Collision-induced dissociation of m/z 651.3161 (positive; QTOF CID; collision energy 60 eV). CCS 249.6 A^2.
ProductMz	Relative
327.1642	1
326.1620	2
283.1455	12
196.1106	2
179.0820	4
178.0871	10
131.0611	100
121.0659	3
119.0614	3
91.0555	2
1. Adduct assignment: [2M+H]+
2. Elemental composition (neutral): C17H19N5O2
3. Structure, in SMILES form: c12[nH]nc(C(=O)NCc3ccc4[nH]cnc4c3)c1CC(C)OC2C
